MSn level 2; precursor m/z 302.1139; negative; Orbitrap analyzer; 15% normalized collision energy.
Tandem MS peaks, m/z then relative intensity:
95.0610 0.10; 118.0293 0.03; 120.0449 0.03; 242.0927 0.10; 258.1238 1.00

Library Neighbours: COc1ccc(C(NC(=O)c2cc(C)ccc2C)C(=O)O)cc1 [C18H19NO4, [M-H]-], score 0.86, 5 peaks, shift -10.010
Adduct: [M-H]-
Candidate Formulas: C9H18N7O3P (+1.0 ppm), C15H17N3O4 (-2.4 ppm), C7H19ClFN7O3 (-3.4 ppm), C8H22FN5O2S2 (+4.2 ppm), C9H22ClN3O6 (+4.8 ppm); 14 CHNOPSFCl formulas within 5 ppm
Formula: C15H17N3O4
Fragments: 258.1238 C14H16N3O2-, 242.0927 C13H12N3O2-, 120.0449 C7H6NO-, 95.0610 C5H7N2-
Neutral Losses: CO2 (carbon dioxide) to 258.1238
Smiles: COc1ccc(C(NC(=O)c2cc(C)nn2C)C(=O)O)cc1
